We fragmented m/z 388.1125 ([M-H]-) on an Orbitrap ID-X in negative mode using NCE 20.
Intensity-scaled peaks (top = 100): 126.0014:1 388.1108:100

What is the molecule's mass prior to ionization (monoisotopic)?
389.1198
Candidate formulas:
C22H19N3O2S (-0.1 ppm), C14H15N9O5 (+0.4 ppm), C14H21ClFN7OS (-0.8 ppm), C13H19F4N3O6 (-3.1 ppm); 69 CHNOPSFCl formulas within 5 ppm
What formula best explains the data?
C22H19N3O2S
Which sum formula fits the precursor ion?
C22H18N3O2S-
What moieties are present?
amide; benzene ring; thiophene
Structure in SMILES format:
CC(C)c1ccc(NC(=O)c2cccs2)c(-c2nc3ccccc3[nH]c2=O)c1
